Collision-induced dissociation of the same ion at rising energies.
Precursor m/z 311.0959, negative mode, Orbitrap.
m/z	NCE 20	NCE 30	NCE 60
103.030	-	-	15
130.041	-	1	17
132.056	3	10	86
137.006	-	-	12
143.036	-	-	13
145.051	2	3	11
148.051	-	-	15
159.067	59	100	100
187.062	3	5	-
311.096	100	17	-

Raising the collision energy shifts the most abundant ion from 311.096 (C16H15N4OS-) to 159.067 (C8H7N4-).
Adduct: [M-H]-
Fragments: 159.067 C8H7N4-; 145.051 C7H5N4-; 143.036 C7H3N4-; 137.006 C7H5OS-; 132.056 C7H6N3-; 130.041 C7H4N3-
Formula: C16H16N4OS
Smiles: CSc1ccc(C(O)CNc2ncnc3ncccc23)cc1
